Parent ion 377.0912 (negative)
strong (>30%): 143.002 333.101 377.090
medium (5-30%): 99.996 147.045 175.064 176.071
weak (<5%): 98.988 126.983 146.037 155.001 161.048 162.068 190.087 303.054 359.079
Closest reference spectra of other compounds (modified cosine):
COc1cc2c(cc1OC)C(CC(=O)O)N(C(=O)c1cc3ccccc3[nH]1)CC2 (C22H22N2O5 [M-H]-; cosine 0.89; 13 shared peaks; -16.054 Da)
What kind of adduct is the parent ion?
[M-H]-
Candidate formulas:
C18H19ClN2O5 (+0.6 ppm), C16H21ClF2N2O2S (+1.2 ppm), C14H12F2N8O3 (-4.1 ppm), C14H29Cl2O3PS (+8.6 ppm); 153 CHNOPSFCl formulas within 10 ppm
Formula:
C18H19ClN2O5
Fragmentation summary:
333.101 C17H18ClN2O3-, 190.087 C11H12NO2-, 176.071 C10H10NO2-, 147.045 C9H7O2-, 143.002 C5H4ClN2O-, 99.996 C4H3ClN-
Losses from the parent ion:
CO2 (carbon dioxide) to 333.101
Resolved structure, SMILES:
c12cc(OC)c(OC)cc1CCN(C(=O)c1cc(Cl)c[nH]1)C2CC(=O)O
Instrument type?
Bruker timsTOF Pro 2
Which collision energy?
stepped 20/40/60 eV
Collision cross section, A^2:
189.5
